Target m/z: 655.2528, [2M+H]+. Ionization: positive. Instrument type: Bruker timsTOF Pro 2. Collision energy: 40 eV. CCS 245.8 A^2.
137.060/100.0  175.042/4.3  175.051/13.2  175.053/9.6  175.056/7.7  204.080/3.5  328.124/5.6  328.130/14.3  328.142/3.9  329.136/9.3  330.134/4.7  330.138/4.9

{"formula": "C17H17N3O4", "precursor_ion": "C34H35N6O8+", "smiles": "COc1ccc(CNC(=O)c2ccc3c(c2)[nH]c(=O)n3C)cc1O"}
